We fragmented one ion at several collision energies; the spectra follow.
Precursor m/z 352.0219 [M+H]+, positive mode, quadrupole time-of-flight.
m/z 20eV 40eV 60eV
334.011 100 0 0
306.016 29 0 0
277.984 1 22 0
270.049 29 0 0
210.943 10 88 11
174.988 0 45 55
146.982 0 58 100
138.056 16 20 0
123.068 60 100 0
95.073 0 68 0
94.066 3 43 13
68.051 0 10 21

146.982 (C6H2ClF2+) becomes the base peak at high energy, while 334.011 (C13H11ClF2NO3S+) holds that role at low energy.
Formula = C13H12ClF2NO4S
Smiles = O=C(O)C1CC2CCC1N2S(=O)(=O)c1c(Cl)ccc(F)c1F
Name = 7-(6-chloro-2,3-difluorobenzenesulfonyl)-7-azabicyclo[2.2.1]heptane-2-carboxylic acid
